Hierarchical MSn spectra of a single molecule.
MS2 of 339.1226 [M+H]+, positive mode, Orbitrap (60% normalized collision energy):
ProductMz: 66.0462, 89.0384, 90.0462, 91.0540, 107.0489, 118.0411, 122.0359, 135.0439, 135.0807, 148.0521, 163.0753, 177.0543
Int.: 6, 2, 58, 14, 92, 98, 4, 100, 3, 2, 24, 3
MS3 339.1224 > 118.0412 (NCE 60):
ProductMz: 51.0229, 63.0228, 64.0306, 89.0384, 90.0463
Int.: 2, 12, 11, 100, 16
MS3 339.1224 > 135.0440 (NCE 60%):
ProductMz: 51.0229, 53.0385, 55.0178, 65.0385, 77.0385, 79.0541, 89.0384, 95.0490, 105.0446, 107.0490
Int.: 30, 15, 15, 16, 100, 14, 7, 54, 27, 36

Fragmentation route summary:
C20H19O5+ -(C12H13O4)-> C8H6O+
C20H19O5+ -(C12H12O3)-> C8H7O2+
Q: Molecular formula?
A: C20H18O5
Q: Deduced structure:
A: CCOC(=O)c1ccc(COc2ccc3c(C)cc(=O)oc3c2)cc1
Q: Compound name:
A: ethyl 4-{[(4-methyl-2-oxo-2H-chromen-7-yl)oxy]methyl}benzoate
